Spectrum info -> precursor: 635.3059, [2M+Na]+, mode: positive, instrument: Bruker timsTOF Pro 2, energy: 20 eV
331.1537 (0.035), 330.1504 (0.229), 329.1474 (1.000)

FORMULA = C16H22N2O4
